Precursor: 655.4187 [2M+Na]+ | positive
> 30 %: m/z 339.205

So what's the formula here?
C19H28N2O2
Instrument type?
Bruker timsTOF Pro 2
CE:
stepped 20/40/60 eV
CCS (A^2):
250.1
